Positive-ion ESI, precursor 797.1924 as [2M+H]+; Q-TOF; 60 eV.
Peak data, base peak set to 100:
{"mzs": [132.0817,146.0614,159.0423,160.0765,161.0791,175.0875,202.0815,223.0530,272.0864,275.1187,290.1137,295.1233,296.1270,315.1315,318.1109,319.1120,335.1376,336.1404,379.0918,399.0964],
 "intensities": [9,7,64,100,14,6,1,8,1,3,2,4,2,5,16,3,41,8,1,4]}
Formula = C18H17F3N2O3S
Precursor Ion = C36H35F6N4O6S2+
Smiles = FC(F)(F)c1cccc(CS(=O)(=O)NCCN2C(=O)Cc3ccccc32)c1
Name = N-[2-(2-oxo-2,3-dihydro-1H-indol-1-yl)ethyl]-1-[3-(trifluoromethyl)phenyl]methanesulfonamide
